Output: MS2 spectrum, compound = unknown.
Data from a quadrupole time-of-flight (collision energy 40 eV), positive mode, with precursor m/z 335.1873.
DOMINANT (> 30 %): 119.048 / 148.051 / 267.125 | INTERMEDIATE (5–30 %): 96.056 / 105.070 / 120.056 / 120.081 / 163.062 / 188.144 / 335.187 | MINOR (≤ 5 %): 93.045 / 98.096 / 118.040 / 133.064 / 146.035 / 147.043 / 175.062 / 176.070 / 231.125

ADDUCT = [M+H]+
FORMULA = C20H22N4O
SMILES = O=C(c1ccc2nncn2c1)N(CCc1ccccc1)C1CCCC1
